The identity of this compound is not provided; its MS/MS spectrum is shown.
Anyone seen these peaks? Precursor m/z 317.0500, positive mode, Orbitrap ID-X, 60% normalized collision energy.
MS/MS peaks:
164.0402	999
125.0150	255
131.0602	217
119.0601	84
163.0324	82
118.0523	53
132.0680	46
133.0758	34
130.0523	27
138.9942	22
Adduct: [M+H]+
Formula: C16H13ClN2OS
Smiles: Cn1c(SCC(=O)c2ccc(Cl)cc2)nc2ccccc21
